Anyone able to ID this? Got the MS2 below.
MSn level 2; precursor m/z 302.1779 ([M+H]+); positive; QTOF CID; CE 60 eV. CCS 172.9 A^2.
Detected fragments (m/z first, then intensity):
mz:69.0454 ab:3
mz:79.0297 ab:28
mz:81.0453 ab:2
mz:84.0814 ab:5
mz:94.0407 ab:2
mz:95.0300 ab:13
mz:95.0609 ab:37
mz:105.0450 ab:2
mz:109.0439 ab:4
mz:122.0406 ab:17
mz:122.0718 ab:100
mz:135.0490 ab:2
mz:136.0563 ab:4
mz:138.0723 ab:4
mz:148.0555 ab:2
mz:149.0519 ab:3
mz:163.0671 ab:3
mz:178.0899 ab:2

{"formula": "C16H20FN5", "smiles": "Fc1ccc(N2CCN(CCNc3cnccn3)CC2)cc1", "name": "N-{2-[4-(4-fluorophenyl)piperazin-1-yl]ethyl}pyrazin-2-amine"}
